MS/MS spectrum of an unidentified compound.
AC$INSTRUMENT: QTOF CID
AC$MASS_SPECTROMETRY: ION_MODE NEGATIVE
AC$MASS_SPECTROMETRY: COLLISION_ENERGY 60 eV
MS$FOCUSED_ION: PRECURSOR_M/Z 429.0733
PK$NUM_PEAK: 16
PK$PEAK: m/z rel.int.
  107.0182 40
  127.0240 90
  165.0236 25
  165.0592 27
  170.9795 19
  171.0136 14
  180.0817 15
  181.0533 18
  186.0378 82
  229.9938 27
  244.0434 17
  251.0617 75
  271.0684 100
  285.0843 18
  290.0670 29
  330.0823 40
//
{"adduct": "[M-H]-", "neutral_mass": "430.0799", "formula": "C21H16F2N2O4S", "groups": "ester, methoxy, aniline nitrogen, sulfonamide, benzene ring, indole, aryl fluoride", "smiles": "COC(=O)c1cc(NS(=O)(=O)c2ccc3c(c2)c2ccccc2n3C)c(F)cc1F"}
